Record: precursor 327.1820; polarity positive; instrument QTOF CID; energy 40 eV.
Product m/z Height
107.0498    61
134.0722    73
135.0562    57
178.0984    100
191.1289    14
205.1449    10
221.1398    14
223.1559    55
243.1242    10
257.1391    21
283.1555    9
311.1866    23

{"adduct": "[M+H]+", "neutral_mass": "326.1743", "precursor_ion": "C18H23N4O2+", "fragments": "178.0984 C9H12N3O+, 134.0722 C7H8N3+, 107.0498 C7H7O+", "formula": "C18H22N4O2", "rdbe": "10", "groups": "amide, methoxy, secondary amine, benzene ring, piperazine, pyrazole", "smiles": "O(C)c1ccccc1C1CN(C(=O)c2n[nH]c3c2CCC3)CCN1"}
